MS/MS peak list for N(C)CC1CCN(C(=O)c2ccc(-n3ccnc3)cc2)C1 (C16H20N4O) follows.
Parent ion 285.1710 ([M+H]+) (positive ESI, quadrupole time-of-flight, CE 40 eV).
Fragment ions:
w [up to 5%]: 89.039 / 240.112
m [5 to 30%]: 116.050 / 200.082 / 285.170
s [over 30%]: 143.061 / 171.056
Ion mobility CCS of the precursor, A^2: 174.7
